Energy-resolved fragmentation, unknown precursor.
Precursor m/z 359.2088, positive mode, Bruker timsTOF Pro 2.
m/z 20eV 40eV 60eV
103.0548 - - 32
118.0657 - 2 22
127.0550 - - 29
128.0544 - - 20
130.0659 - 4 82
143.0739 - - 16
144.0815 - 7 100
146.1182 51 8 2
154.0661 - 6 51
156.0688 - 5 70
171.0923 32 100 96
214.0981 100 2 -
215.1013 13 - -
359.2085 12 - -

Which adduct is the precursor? [M+H]+
Determine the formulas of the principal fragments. 214.0981 C12H12N3O+, 171.0923 C11H11N2+, 156.0688 C10H8N2+, 154.0661 C11H8N+, 146.1182 C7H16NO2+, 118.0657 C8H8N+
Elemental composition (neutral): C19H26N4O3
Identity: 2-(ethoxymethyl)-N-{[2-(3-methyl-1H-pyrazol-1-yl)phenyl]methyl}morpholine-4-carboxamide
Output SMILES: C1(COCC)CN(C(=O)NCc2ccccc2-n2ccc(C)n2)CCO1
